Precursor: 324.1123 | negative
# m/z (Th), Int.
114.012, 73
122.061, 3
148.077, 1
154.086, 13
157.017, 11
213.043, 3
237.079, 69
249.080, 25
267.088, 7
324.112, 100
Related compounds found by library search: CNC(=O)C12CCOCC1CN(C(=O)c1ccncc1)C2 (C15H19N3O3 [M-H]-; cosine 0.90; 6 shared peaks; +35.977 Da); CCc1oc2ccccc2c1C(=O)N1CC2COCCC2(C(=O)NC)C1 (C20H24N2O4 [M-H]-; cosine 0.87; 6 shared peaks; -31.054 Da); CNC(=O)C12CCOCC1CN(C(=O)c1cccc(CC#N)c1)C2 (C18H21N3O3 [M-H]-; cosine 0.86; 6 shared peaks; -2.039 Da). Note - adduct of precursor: [M-H]-. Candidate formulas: C15H20ClN3O3 (+0.8 ppm), C13H24FNO3S2 (+4.3 ppm), C10H20FN5O4S (-7.5 ppm), C12H19F3N3O2P (+8.9 ppm), C11H16ClN9O (+9.1 ppm); 45 CHNOPSFCl formulas within 10 ppm. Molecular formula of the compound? C15H20ClN3O3. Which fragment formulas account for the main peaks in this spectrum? 249.080 C13H14ClN2O-, 237.079 C12H14ClN2O-, 114.012 C5H5ClN-. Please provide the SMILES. CNC(=O)C12CCOCC1CN(C(=O)c1cc(Cl)cn1C)C2. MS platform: Bruker timsTOF Pro 2. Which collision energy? 20/40/60 eV combined. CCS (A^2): 177.5.
